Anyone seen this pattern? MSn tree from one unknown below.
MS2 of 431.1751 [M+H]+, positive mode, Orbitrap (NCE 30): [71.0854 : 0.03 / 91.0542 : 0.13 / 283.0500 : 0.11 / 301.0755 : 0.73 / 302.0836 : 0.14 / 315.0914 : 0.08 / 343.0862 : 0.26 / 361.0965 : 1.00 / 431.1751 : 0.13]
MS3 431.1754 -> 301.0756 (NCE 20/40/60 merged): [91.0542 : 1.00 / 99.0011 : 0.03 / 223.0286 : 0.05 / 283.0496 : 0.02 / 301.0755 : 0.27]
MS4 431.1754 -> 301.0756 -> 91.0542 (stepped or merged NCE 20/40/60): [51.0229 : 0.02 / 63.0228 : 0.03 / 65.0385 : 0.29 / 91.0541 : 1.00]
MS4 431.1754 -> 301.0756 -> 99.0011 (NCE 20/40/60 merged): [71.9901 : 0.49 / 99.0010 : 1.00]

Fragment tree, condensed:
C21H27N4O4S+ -(C7H14O2)-> C14H13N4O2S+ -(C7H6N4O2S)-> C7H7+
- Identify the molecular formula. C21H26N4O4S
- Structure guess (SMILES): CCCCCOC(=O)CSc1nc2c(c(=O)n(Cc3ccccc3)c(=O)n2C)n1C
